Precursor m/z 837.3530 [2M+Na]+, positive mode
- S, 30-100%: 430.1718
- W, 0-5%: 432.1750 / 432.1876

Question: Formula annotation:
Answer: C21H24F3N3O2
Question: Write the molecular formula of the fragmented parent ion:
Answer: C42H48F6N6NaO4+
Question: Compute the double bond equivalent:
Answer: 10
Question: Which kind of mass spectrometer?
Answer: Bruker timsTOF Pro 2
Question: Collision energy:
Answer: 40 eV
Question: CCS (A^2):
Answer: 276.9
